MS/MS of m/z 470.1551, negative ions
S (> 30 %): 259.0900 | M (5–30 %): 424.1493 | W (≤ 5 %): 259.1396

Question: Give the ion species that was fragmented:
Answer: [M+HCOO]-
Question: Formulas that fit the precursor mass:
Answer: C23H24FN3O2S (-1.0 ppm), C21H18F3N7 (-1.6 ppm), C23H21F2N3O3 (+4.2 ppm); 81 CHNOPSFCl formulas within 5 ppm
Question: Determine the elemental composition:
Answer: C23H24FN3O2S
Question: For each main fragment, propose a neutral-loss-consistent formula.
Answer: 424.1493 C23H23FN3O2S-; 259.0900 C14H15N2OS-
Question: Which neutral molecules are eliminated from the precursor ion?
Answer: CH2O2 (formic acid from the adduct) to 424.1493
Question: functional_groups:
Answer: amide, ketone, nitrile, thioether, benzene ring, pyridine, aryl fluoride
Question: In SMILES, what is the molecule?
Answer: CCc1c(C#N)c(SCCC(=O)Nc2ccc(F)cc2)nc2c1C(=O)CC(C)(C)C2
Question: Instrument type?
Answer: Orbitrap ID-X
Question: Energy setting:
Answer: NCE 15
